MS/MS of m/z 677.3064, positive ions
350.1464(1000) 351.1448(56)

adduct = [2M+Na]+
neutral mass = 327.1583
formula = C18H21N3O3
instrument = Bruker timsTOF Pro 2
collision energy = 60 eV
ccs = 257.5
